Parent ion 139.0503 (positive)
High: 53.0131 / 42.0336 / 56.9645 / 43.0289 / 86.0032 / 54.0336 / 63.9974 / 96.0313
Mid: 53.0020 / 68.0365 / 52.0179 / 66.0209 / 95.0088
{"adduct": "[M+H-H2O]+", "formula": "C6H8N2O3", "fragments": "96.0313 C4H4N2O+; 68.0365 C3H4N2+; 66.0209 C3H2N2+", "smiles": "COc1cc(C(=O)O)nn1C", "instrument": "Orbitrap ID-X", "collision_energy": "NCE 60%"}
